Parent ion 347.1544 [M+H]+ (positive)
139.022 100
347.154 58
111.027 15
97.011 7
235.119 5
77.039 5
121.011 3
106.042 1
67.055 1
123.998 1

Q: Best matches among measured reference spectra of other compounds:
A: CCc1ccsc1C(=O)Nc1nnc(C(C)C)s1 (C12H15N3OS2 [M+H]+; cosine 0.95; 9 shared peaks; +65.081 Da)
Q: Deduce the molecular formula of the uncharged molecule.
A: C17H22N4O2S
Q: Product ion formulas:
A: 235.119 C11H15N4O2+; 139.022 C7H7OS+; 111.027 C6H7S+; 97.011 C5H5S+
Q: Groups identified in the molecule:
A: amide, methoxy, thiophene, pyrimidine
Q: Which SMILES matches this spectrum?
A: CCc1ccsc1C(=O)N1CCCN(c2nccc(OC)n2)CC1
Q: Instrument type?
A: Bruker timsTOF Pro 2
Q: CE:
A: 20/40/60 eV combined
Q: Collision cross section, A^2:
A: 174.6
